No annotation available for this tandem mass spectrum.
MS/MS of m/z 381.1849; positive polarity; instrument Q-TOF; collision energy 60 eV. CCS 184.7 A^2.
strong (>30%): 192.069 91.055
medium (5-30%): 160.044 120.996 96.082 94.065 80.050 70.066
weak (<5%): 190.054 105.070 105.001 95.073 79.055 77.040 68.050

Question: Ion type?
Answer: [M+H]+
Question: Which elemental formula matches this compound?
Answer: C19H28N2O4S
Question: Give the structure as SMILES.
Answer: CCC(CCc1ccccc1)NC(=O)N1CC2C(OC)CS(=O)(=O)C2C1
